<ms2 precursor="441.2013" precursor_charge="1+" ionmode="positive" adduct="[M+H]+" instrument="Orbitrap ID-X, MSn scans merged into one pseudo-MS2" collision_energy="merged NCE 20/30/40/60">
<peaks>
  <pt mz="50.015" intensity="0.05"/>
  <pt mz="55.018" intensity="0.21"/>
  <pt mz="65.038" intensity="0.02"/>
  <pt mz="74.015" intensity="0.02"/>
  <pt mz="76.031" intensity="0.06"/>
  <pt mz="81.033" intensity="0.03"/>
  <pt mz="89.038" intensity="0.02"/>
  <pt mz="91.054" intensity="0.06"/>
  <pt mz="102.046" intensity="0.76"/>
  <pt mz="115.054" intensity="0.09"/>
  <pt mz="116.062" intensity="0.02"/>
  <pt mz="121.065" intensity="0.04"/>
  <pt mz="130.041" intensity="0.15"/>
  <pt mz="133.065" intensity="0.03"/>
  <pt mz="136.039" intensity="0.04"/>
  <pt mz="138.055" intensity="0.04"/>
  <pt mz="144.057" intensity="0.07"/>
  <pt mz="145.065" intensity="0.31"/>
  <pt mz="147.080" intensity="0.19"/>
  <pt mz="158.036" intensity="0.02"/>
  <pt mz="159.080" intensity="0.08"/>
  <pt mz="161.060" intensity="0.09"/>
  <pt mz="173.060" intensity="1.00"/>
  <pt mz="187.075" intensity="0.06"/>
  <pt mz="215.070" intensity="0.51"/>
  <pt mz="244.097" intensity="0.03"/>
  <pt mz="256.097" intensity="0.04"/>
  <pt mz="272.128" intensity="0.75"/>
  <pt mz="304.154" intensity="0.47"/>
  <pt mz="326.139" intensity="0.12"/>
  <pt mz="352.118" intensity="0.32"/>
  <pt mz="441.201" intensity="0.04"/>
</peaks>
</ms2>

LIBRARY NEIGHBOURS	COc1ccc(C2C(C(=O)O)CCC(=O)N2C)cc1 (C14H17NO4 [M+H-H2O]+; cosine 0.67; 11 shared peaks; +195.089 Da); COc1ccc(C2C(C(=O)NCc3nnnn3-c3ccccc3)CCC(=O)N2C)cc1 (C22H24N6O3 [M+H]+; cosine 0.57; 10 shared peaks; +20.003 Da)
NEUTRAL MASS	440.1947
CANDIDATE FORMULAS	C24H28N2O6 (-1.6 ppm), C17H33FN4O4S2 (+2.9 ppm), C20H24N8O4 (+4.5 ppm); 84 CHNOPSFCl formulas within 5 ppm
FORMULA	C24H28N2O6
SMILES	c1cc(C2C(C(=O)NCCCOC)CCC(=O)N2c2ccc3c(c2)OCO3)ccc1OC
NAME	1-(2H-1,3-BENZODIOXOL-5-YL)-2-(4-METHOXYPHENYL)-N-(3-METHOXYPROPYL)-6-OXOPIPERIDINE-3-CARBOXAMIDE
